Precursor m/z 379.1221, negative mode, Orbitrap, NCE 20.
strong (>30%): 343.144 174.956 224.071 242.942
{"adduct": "[M+Cl]-", "formula": "C22H20N2O2", "precursor_ion": "C22H20ClN2O2-", "fragments": "343.144 C22H19N2O2-", "rdbe": "14", "smiles": "C1(=O)CC(C(=O)Nc2ccc3ccccc3c2)CN1c1ccccc1C"}
